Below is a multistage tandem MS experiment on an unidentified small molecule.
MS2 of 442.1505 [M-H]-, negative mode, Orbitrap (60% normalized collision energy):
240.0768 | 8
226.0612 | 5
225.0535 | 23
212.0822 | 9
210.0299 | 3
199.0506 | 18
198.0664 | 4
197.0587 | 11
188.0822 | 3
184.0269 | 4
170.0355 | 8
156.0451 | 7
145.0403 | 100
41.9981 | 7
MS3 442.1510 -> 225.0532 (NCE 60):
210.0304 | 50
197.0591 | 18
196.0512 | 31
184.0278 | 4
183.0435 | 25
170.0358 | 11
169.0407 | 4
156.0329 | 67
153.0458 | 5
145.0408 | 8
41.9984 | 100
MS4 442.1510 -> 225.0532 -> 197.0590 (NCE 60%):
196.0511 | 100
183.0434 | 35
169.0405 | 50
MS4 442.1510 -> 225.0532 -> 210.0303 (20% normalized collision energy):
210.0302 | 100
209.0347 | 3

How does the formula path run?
C24H20N5O4- -(C12H13N2O2)-> C12H7N3O2- -(CO)-> C11H7N3O-
C24H20N5O4- -(C12H13N2O2)-> C12H7N3O2- -(CH3)-> C11H4N3O2-
1. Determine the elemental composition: C24H21N5O4
2. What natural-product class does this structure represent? Alkaloids > Anthranilic acid alkaloids > Quinazoline alkaloids
3. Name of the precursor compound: BRD-K35234321-001-01-9
4. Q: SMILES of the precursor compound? CC1C(=O)N2c3ccccc3C3(O)CC4C(=O)NC(C)(c5nc6ccccc6c(=O)n54)N1C23
5. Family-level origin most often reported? Trichocomaceae
